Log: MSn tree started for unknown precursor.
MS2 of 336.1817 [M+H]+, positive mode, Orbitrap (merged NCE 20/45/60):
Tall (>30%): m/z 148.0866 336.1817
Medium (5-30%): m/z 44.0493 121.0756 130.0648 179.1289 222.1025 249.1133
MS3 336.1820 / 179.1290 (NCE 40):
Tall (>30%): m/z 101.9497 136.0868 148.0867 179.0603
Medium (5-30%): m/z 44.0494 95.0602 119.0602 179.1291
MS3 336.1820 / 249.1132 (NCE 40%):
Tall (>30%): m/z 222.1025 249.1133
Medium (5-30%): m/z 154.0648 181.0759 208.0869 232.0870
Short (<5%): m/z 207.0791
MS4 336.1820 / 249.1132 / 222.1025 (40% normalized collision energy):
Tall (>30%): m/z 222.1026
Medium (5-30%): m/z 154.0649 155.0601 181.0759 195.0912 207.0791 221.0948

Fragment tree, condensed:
C19H22N5O+, minus C10H7NO gives C9H15N4+
Top-ranked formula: C19H21N5O. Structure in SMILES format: Cc1ccc(N2CC(N(C)C(=O)Cc3c[nH]c4ccccc34)C2)nn1.
